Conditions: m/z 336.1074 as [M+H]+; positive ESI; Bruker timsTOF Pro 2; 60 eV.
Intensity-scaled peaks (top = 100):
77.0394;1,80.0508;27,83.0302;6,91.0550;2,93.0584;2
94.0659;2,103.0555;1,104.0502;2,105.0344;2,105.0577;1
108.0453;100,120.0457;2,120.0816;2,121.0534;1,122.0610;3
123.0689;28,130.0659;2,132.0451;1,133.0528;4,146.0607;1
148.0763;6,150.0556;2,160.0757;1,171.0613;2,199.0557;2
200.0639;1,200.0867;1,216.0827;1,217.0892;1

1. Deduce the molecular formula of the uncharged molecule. C17H18FNO3S
2. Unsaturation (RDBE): 9
3. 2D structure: COc1ccccc1NC(=O)C(C)S(=O)Cc1cccc(F)c1
